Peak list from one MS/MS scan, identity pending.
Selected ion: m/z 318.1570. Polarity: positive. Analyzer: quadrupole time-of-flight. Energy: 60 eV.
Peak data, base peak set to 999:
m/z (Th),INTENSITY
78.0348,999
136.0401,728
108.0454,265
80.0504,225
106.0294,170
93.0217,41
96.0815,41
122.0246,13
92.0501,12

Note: [M+H]+ assumed; M = 318.1570 - 1.0073 = 317.1497 Da.
10 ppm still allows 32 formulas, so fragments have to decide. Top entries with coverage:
C12H20FN5O4 -0.7 ppm, 100%
C13H24N3O4P -2.3 ppm, 100%
C15H19N5O3 +2.9 ppm, 100%
C10H20ClN9O +5.6 ppm, 100%
C9H20N9O2P +6.2 ppm, 100%
Tied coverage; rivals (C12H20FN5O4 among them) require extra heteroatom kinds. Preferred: C15H19N5O3, +2.9 ppm, RDBE 9.
Major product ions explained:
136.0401 C7H6NO2+, loss of C8H14N4O
108.0454 C6H6NO+, loss of C9H14N4O2
106.0294 C6H4NO+, loss of C9H16N4O2
96.0815 C6H10N+, loss of C9H10N4O3
80.0504 C5H6N+, loss of C10H14N4O3
78.0348 C5H4N+, loss of C10H16N4O3
Result: 1-(2-methoxypyridine-3-carbonyl)-3-[(1H-1,2,3-triazol-1-yl)methyl]piperidin-3-ol | C15H19N5O3 | COc1ncccc1C(=O)N1CCCC(O)(Cn2ccnn2)C1
